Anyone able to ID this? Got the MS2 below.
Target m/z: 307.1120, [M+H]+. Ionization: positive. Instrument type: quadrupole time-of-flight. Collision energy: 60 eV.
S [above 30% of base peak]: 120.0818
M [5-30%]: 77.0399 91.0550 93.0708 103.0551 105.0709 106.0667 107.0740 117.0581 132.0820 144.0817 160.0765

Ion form [M+H]+; neutral M computed as 307.1120 - 1.0073 = 306.1047.
Accurate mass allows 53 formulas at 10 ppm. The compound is C15H18N2O3S (+3.0 ppm, 8 rings plus double bonds).
Proposed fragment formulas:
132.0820 C9H10N+, loss of C6H9NO3S
120.0818 C8H10N+, loss of C7H9NO3S
117.0581 C8H7N+, loss of C7H12NO3S
107.0740 C7H9N+, loss of C8H10NO3S
106.0667 C7H8N+, loss of C8H11NO3S
105.0709 C8H9+, loss of C7H10N2O3S
77.0399 C6H5+, loss of C9H14N2O3S; phenyl
Substructures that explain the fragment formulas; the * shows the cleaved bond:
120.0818 *Nc1c(C)cccc1C
105.0709 *c1c(C)cccc1C
The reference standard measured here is N-(2,6-dimethylphenyl)-2-[(5-methyl-1,2-oxazol-3-yl)methanesulfinyl]acetamide, C15H18N2O3S, Cc1cc(CS(=O)CC(=O)Nc2c(C)cccc2C)no1.
